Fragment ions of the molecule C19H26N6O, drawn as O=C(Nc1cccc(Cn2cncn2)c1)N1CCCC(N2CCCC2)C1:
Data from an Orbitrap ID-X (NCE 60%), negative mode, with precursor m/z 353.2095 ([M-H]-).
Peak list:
strong (>30%): 172.0510 68.0249
medium (5-30%): 199.0618 143.0608 41.9981
weak (<5%): 157.0400 117.0453 92.0500
